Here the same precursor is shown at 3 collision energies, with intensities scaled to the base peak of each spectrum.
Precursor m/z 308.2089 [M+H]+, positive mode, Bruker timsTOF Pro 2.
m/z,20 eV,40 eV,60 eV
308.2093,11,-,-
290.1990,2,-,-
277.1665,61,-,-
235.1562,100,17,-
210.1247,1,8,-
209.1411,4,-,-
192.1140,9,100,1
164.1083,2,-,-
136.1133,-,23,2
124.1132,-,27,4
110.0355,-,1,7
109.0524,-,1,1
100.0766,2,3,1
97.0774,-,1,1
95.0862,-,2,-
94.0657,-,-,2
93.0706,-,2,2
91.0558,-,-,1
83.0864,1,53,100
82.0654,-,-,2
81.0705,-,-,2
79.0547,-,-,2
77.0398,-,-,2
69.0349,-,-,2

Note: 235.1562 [C12H19N4O+] is the top peak at low CE, replaced by 83.0864 [C6H11+] once the energy is high.
- Annotate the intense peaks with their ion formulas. 277.1665 C14H21N4O2+, 235.1562 C12H19N4O+, 192.1140 C10H14N3O+, 83.0864 C6H11+
- Formula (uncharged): C15H25N5O2
- Which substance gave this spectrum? 3-{[1-(cyclopentylmethyl)-5-methyl-1H-1,2,3-triazol-4-yl]formamido}-N-methylbutanamide
- Structure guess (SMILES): CNC(=O)CC(C)NC(=O)c1nnn(CC2CCCC2)c1C
